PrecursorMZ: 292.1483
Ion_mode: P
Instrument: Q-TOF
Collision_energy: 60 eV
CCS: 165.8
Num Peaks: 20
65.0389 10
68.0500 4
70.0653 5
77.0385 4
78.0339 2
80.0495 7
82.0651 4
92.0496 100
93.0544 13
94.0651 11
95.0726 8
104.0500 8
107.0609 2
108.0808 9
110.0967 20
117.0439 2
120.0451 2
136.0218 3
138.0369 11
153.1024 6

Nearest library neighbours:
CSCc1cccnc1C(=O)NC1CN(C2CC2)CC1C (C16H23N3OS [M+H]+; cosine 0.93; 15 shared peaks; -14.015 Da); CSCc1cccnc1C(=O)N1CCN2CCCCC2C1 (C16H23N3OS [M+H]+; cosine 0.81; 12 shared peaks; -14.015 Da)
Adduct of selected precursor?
[M+H]+
So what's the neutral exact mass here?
291.1405
Which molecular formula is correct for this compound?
C15H21N3OS
Q: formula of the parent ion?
C15H22N3OS+
For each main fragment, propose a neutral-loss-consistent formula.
110.0967 C7H12N+; 94.0651 C6H8N+; 92.0496 C6H6N+
Signature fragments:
70.0653 = pyrrolinium (proline/pyrrolidine immonium)
Candidate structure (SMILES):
CSCc1cccnc1C(=O)NC1CCN(C2CC2)C1
Name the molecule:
N-(1-cyclopropylpyrrolidin-3-yl)-3-[(methylsulfanyl)methyl]pyridine-2-carboxamide
